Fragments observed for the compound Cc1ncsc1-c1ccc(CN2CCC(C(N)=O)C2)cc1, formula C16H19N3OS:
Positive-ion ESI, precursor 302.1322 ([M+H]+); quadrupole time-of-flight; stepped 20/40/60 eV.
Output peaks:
peak 115.0552 2
peak 117.0708 3
peak 128.0629 10
peak 161.0431 5
peak 188.0546 100
peak 302.1324 9
CCS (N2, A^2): 178.3
